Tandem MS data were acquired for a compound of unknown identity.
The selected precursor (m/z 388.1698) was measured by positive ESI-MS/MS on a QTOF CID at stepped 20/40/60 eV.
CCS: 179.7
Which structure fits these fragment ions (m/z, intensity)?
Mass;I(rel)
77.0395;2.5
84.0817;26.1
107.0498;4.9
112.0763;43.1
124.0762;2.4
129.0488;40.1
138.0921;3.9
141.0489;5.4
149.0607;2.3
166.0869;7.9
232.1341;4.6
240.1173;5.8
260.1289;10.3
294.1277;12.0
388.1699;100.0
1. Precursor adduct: [M+H]+
2. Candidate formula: C20H25N3O3S
3. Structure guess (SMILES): CCc1cnc(NC(=O)C2CCCN(C(=O)CCOc3ccccc3)C2)s1
